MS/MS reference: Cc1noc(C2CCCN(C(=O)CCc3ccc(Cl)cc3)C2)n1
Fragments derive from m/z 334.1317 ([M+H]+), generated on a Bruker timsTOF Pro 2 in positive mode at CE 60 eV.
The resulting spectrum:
MZ,rel. int.
139.0871,35
139.0314,26
125.0717,5
125.0158,100
103.0545,42
99.0000,5
95.0610,7
89.0388,9
84.0807,8
83.0242,3
82.0651,11
77.0388,9
Ion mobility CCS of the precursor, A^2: 168.5
